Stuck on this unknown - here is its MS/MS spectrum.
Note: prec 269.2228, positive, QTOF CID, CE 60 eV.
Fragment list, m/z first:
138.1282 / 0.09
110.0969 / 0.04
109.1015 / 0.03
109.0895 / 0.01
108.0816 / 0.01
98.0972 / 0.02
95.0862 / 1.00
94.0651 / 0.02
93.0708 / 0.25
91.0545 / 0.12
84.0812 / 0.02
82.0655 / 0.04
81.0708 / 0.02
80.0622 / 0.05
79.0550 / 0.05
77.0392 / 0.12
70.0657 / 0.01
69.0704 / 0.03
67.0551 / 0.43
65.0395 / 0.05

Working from [M+H]+: M = 269.2228 - 1.0073 = 268.2155 Da.
2 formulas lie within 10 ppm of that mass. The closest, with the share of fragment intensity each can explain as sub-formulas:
C15H28N2O2 +1.7 ppm, 90%
C8H25FN8O +7.4 ppm, 15%
Peak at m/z 138.1282: consistent with C9H16N+ from C15H28N2O2, impossible for C8H25FN8O.
We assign C15H28N2O2, which fits the MS/MS peaks best (+1.7 ppm; RDBE = 3).
Product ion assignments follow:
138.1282 C9H16N+, loss of C6H13NO2
110.0969 C7H12N+, loss of C8H17NO2
95.0862 C7H11+, loss of C8H18N2O2
93.0708 C7H9+, loss of C8H20N2O2
91.0545 C7H7+, loss of C8H22N2O2
80.0622 C6H8+, loss of C9H21N2O2
79.0550 C6H7+, loss of C9H22N2O2
67.0551 C5H7+, loss of C10H22N2O2
65.0395 C5H5+, loss of C10H24N2O2
Structural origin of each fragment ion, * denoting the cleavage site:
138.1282 *C(C)NCC1CCCCC1*
110.0969 *NCC1CCCCC1*
95.0862 *CC1CCCCC1*
93.0708 *CC1CCCCC1*
These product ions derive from CC(NCC1CCCCC1O)C(=O)NC1CCCC1, molecular formula C15H28N2O2.
